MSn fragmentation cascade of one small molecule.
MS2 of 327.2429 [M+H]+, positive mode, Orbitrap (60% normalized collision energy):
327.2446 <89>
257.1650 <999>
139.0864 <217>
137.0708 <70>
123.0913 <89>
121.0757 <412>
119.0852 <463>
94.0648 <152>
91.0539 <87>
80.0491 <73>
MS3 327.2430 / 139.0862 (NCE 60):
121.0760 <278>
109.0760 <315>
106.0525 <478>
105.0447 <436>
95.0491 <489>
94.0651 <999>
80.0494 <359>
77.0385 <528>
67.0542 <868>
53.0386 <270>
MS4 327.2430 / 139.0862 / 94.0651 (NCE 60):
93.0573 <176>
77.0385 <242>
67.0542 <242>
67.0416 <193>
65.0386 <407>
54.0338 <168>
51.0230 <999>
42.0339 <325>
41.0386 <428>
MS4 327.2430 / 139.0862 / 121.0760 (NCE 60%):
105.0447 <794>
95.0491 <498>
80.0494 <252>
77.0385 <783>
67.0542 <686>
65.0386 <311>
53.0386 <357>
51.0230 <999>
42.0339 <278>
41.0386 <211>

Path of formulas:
C21H31N2O+, minus C14H20 gives C7H11N2O+, minus CH3NO gives C6H8N+
C21H31N2O+, minus C14H20 gives C7H11N2O+, minus H2O gives C7H9N2+
FORMULA	C21H30N2O
CLASS	Organooxygen compounds / Ethers
SMILES	N(c1cc(C)nc(Oc2c(C)cc(C)cc2C)c1C)C(CC)CC
